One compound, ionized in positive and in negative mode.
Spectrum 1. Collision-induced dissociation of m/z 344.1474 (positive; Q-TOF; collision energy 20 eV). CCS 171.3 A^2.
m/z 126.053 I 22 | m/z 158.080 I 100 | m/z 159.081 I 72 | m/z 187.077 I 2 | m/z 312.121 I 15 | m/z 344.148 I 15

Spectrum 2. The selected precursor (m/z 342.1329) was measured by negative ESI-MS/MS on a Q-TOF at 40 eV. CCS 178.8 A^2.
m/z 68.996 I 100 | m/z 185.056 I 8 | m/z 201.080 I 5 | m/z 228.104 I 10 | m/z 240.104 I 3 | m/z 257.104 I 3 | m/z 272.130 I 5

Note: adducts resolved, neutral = 343.1401 from 344.1474 as [M+H]+; 343.1402 from 342.1329 as [M-H]-.
1. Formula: C17H20F3NO3
2. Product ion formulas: from the [M+H]+ precursor, 312.121 C16H17F3NO2+, 158.080 C5H11F3NO+, 126.053 C4H7F3N+
3. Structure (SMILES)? COCC(C)(NC(=O)Cc1coc2cc(C)c(C)cc12)C(F)(F)F
